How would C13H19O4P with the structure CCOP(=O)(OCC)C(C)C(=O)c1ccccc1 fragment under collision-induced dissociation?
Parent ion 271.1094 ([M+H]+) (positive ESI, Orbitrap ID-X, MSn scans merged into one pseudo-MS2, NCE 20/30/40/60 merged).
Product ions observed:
57.033   4 C3H5O+
64.979   7
65.038   10
77.038   7 C6H5+
80.973   8
91.054   31 C7H7+
95.049   8
98.984   65
105.033   14 C7H5O+
109.005   58 C2H6O3P+
115.054   35 C9H7+
117.070   52 C9H9+
137.000   18
159.020   9 C6H8O3P+
197.036   19 C9H10O3P+
215.047   100 C9H12O4P+
225.067   5 C11H14O3P+
243.078   42 C11H16O4P+
271.110   16 C13H20O4P+
